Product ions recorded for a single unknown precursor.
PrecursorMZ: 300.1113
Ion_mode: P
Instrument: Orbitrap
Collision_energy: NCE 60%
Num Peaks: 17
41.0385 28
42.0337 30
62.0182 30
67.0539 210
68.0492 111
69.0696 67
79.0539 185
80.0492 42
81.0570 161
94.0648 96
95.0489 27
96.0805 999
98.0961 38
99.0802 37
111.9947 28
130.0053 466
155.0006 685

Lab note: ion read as [M+H]+, so M = 300.1113 - 1.0073 = 299.1040 Da.
Elemental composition C13H18ClN3O3 (+1.2 ppm, RDBE 6), picked from 18 formulas within 5 ppm.
Fragment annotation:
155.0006 C6H4ClN2O+, loss of C7H15NO2
96.0805 C6H10N+, loss of C7H9ClN2O3
94.0648 C6H8N+, loss of C7H11ClN2O3
81.0570 C5H7N+, loss of C8H12ClN2O3
79.0539 C6H7+, loss of C7H12ClN3O3
68.0492 C4H6N+, loss of C9H13ClN2O3
67.0539 C5H7+, loss of C8H12ClN3O3
Rough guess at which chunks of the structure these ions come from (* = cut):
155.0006 *C(=O)Nc1ccc(Cl)cn1
Confirmed: COCC1(O)CCN(C(=O)Nc2ccc(Cl)cn2)CC1 (C13H18ClN3O3).
